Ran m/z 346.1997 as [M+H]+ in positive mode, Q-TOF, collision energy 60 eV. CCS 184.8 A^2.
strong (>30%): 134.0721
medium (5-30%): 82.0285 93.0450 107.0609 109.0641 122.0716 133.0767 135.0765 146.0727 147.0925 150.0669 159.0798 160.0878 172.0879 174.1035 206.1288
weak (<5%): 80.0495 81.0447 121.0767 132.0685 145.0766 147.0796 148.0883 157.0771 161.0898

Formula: C16H23N7O2
Groups: amide, methoxy, aniline nitrogen, pyrrolidine, pyrimidine
Smiles: CCn1nncc1C(=O)NCC1CC(OC)CN1c1cc(C)ncn1
